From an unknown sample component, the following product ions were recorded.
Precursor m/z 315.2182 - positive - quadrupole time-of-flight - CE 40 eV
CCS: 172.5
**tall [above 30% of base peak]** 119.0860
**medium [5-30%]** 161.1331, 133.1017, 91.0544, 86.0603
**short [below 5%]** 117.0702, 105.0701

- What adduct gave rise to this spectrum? [M+H]+
- The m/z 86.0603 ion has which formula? C4H8NO+
- Based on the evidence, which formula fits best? C18H26N4O
- Ring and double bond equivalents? 8
- Proposed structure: CCc1ccc(C(NC(=O)CCCn2cncn2)C(C)C)cc1
